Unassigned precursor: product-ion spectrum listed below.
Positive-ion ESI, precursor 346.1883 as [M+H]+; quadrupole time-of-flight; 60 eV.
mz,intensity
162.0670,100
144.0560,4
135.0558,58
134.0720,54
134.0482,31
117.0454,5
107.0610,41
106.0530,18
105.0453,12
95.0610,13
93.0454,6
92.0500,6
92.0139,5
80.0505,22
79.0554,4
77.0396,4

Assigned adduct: [M+H]+. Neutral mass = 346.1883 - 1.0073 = 345.1810 Da.
37 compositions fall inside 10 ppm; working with C17H23N5O3 (+2.7 ppm; RDBE 9).
Fragment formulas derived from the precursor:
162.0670 C8H8N3O+, loss of C9H16N2O2
135.0558 C7H7N2O+, loss of C10H17N3O2
134.0720 C7H8N3+, loss of C10H16N2O3
107.0610 C6H7N2+, loss of C11H17N3O3
80.0505 C5H6N+, loss of C12H18N4O3
Cleavage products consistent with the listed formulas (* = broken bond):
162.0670 *Cn1nc(C)c(C)c(C#N)c1=O
135.0558 *Cn1nc(C)c(C)c(*)c1=O
Result: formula C17H23N5O3, SMILES Cc1nn(CC(=O)NC(=O)NC2CCCCC2C)c(=O)c(C#N)c1C
